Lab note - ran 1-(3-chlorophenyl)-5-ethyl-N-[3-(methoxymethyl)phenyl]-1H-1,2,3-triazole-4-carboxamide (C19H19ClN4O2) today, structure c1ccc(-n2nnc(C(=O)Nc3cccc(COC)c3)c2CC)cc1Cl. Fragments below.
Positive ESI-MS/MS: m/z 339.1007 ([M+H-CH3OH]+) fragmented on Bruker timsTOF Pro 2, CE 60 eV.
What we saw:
111.000 (100), 75.023 (24), 138.011 (22), 130.066 (12), 166.042 (10), 77.039 (7), 131.073 (7), 115.054 (6), 74.015 (6), 132.045 (6), 117.057 (6), 143.073 (4), 164.027 (4), 132.081 (4), 104.050 (3), 128.062 (3), 91.054 (3)
Collision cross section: 178.8
